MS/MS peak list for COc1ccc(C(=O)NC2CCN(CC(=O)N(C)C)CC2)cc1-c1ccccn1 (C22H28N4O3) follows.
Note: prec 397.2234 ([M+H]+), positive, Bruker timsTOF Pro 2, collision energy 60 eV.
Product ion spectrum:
96.082 3 C6H10N+
141.058 5 C10H7N+
154.066 6 C11H8N+
156.081 7 C11H10N+
166.065 2 C12H8N+
168.045 4 C11H6NO+
169.053 100
184.076 41 C12H10NO+
212.072 60 C13H10NO2+
